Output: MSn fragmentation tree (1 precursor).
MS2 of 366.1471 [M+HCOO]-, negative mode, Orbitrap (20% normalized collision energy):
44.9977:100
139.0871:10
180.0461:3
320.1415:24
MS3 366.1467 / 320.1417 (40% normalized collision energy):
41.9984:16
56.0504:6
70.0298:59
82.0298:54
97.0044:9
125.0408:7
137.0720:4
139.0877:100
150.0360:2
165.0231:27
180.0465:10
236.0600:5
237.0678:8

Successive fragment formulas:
C17H21FN3O5-, minus CH2O2 gives C16H19FN3O3-
{"formula": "C16H20FN3O3", "smiles": "COc1cc(F)cc(CNC(=O)N2CCN(C3CC3)C(=O)C2)c1"}
